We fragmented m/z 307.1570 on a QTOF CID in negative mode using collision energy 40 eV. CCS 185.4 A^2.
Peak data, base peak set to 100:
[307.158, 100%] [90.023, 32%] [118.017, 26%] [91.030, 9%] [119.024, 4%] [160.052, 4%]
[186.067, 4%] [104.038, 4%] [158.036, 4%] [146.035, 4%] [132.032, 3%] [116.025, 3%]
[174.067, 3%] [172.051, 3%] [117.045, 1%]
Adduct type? [M-H]-
Neutral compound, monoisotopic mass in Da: 308.1637
m/z 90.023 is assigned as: C5H2N2-
Predicted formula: C18H20N4O
Calculate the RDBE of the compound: 11
Substructure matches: amide; aniline nitrogen; nitrile; benzene ring; piperazine
Report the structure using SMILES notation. Cc1ccc(C)c(N2CCN(C(=O)c3c[nH]c(C#N)c3)CC2)c1
